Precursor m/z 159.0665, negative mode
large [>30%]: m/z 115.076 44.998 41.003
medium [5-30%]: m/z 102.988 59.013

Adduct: [M-H]-
Candidate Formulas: C7H12O4 (+1.4 ppm)
Formula: C7H12O4
Fragments: 115.076 C6H11O2-; 44.998 CHO2-; 41.003 C2HO-
Groups: carboxylic acid
Smiles: C(C(=O)O)C(C)(C)CC(=O)O
Name: 3,3-DIMETHYLGLUTARIC ACID
Instrument: Orbitrap ID-X
Collision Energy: NCE 60%
